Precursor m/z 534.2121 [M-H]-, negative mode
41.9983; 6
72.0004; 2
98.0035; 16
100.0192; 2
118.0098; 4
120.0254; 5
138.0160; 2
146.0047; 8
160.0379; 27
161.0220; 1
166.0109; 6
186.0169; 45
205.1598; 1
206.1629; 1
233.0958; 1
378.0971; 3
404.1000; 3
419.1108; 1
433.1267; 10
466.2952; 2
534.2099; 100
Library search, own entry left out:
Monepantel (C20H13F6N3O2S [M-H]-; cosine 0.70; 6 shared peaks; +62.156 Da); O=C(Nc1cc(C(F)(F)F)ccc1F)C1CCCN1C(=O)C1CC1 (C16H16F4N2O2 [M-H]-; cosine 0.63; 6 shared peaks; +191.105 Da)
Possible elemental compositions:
C29H28F3N5O2 (-0.2 ppm), C27H39ClN3O2PS (+0.9 ppm), C24H29ClF3N9 (+1.3 ppm), C17H37ClF2N9O2PS (+1.6 ppm), C15H35Cl2F4N9O3 (+3.3 ppm); 167 CHNOPSFCl formulas within 5 ppm
Elemental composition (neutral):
C29H28F3N5O2
Precursor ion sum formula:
C29H27F3N5O2-
Which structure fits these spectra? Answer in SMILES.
Cc1ccc(C(=O)Nc2cccc(C(F)(F)F)c2)cc1-c1ccc2nc(NCCN3CCOCC3)ncc2c1
Q: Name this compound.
AMG-47a
Which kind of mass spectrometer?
Orbitrap ID-X, MSn scans merged into one pseudo-MS2
Which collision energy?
stepped or merged NCE 20/40/60
